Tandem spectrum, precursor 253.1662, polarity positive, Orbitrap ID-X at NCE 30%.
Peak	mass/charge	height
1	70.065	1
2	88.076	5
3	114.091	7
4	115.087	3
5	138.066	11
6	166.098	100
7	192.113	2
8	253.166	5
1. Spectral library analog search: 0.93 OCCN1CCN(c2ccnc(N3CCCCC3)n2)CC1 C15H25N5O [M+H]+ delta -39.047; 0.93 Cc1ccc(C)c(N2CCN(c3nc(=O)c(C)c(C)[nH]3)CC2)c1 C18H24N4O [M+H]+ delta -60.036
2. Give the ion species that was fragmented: [M+H]+
3. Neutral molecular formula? C12H20N4O2
4. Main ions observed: 166.098 C8H12N3O+; 138.066 C6H8N3O+; 114.091 C6H12NO+
5. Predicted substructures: alcohol, tertiary amine, piperazine
6. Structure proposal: n1(CC)ccnc(N2CCN(CCO)CC2)c1=O
